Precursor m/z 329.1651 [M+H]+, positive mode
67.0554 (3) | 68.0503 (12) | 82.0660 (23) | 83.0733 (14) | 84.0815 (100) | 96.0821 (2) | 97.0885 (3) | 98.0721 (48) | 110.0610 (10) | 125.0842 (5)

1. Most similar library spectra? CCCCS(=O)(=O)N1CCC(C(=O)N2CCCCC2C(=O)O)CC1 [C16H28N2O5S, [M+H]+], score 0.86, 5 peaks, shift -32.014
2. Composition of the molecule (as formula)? C14H24N4O3S
3. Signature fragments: 84.0815 = tetrahydropyridinium (piperidine type)
4. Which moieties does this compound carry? amide, sulfone, piperidine
5. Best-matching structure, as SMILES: CCCS(=O)(=O)CC(=O)N1CCCC(n2nc(C)nc2C)C1
6. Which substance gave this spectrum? 1-[3-(3,5-dimethyl-1H-1,2,4-triazol-1-yl)piperidin-1-yl]-2-(propane-1-sulfonyl)ethan-1-one
7. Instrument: Bruker timsTOF Pro 2
8. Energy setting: 60 eV
9. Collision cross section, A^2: 171.3
